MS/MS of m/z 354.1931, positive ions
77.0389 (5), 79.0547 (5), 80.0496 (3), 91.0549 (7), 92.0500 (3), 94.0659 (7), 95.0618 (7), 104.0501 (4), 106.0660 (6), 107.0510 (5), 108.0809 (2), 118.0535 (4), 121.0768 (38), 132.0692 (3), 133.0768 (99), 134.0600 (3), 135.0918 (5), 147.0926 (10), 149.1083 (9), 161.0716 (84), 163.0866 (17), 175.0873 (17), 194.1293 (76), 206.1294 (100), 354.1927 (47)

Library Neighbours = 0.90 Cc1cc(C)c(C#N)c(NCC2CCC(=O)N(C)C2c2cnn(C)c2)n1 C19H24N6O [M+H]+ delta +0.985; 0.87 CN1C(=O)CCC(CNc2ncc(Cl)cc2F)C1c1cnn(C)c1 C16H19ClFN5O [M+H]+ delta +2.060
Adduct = [M+H]+
Candidate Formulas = C13H29Cl2N7 (-0.9 ppm), C19H23N5O2 (+1.8 ppm), C18H27NO6 (+5.6 ppm), C12H28N5O5P (+8.5 ppm); 35 CHNOPSFCl formulas within 10 ppm
Formula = C19H23N5O2
Rdbe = 11
Smiles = Cc1ccc2oc(NCC3CCC(=O)N(C)C3c3cnn(C)c3)nc2c1
Instrument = Bruker timsTOF Pro 2
Collision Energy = 20/40/60 eV combined
Ccs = 186.0
